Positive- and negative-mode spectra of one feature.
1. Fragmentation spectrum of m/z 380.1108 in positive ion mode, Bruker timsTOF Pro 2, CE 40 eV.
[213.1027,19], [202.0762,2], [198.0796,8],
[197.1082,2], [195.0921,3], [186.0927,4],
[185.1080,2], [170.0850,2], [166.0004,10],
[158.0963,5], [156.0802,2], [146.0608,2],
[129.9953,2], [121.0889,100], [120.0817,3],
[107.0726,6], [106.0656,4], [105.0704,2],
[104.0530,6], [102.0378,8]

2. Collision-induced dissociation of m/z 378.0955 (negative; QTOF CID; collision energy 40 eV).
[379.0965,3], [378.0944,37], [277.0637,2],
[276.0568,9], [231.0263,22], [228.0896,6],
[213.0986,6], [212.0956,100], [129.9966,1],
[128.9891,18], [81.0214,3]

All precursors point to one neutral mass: 379.1035 from 380.1108 as [M+H]+, 379.1028 from 378.0955 as [M-H]-.
Q: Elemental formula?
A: C17H21N3O3S2
Q: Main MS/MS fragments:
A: from the [M-H]- precursor, 231.0263 C8H11N2O2S2-, 212.0956 C13H12N2O-, 128.9891 C4H3NO2S-
Q: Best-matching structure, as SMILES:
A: Cc1cccc(NC(=O)c2cc(S(=O)(=O)N3CCSCC3)c[nH]2)c1C
Q: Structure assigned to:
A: N-(2,3-dimethylphenyl)-4-(thiomorpholine-4-sulfonyl)-1H-pyrrole-2-carboxamide
